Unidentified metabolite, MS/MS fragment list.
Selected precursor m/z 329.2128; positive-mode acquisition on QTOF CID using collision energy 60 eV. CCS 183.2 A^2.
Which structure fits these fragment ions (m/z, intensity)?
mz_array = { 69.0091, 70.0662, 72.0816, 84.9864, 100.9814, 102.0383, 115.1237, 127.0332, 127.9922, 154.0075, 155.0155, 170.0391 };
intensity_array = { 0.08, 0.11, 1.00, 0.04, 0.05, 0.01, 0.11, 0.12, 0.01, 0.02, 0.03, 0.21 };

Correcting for [M+H]+, the parent compound comes out at 329.2128 - 1.0073 = 328.2055 Da.
Taking C14H28N6OS from the 22 candidates at 10 ppm (+3.0 ppm error, RDBE 4).
Assign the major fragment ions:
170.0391 C6H8N3OS+, loss of C8H21N3
127.0332 C5H7N2S+, loss of C9H22N4O
115.1237 C6H15N2+, loss of C8H14N4OS
84.9864 C2HN2S+, loss of C12H28N4O
72.0816 C4H10N+, loss of C10H19N5OS
70.0662 C4H8N+, loss of C10H21N5OS
Give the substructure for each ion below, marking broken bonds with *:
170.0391 *C(=O)Nc1nnc(C(C)C)s1
127.0332 *c1nnc(C(C)C)s1
84.9864 *c1nnc(*)s1
ID: CC(C)c1nnc(NC(=O)N(CCN(C)C)CCN(C)C)s1  FORMULA: C14H28N6OS
